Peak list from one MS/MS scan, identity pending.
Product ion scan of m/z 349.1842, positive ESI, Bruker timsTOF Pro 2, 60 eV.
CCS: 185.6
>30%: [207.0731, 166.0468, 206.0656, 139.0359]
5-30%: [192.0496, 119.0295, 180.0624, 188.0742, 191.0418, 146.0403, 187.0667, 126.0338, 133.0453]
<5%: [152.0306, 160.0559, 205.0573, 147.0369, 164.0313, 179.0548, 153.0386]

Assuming [M+H]+, subtracting the adduct gives 349.1842 - 1.0073 = 348.1769 Da for the neutral.
Candidate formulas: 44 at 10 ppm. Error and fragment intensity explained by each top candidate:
C13H20N10O2 -0.4 ppm, 87%
C13H28N6OS2 +0.9 ppm, 87%
C18H22F2N4O +2.2 ppm, 100%
C12H24N6O6 +3.4 ppm, 87%
C13H25FN6O2S +7.3 ppm, 91%
Top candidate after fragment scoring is C18H22F2N4O at +2.2 ppm with RDBE 9.
Breaking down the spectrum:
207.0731 C11H9F2N2+, loss of C7H14N2O
206.0656 C11H8F2N2+, loss of C7H15N2O
192.0496 C10H6F2N2+, loss of C8H17N2O
191.0418 C10H5F2N2+, loss of C8H18N2O
188.0742 C11H9FN2+, loss of C7H14FN2O
187.0667 C11H8FN2+, loss of C7H15FN2O
152.0306 C8H4F2N+, loss of C10H19N3O
Which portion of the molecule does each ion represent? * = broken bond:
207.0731 *C(c1ccc(F)c(F)c1)c1nccn1C
206.0656 *C(c1ccc(F)c(F)c1)c1nccn1C
192.0496 *C(c1ccc(F)c(F)c1)c1nccn1*
191.0418 *C(c1ccc(F)c(F)c1)c1nccn1*
Structure: Cn1ccnc1C(NC(=O)NCC1CCCC1)c1ccc(F)c(F)c1 (C18H22F2N4O).
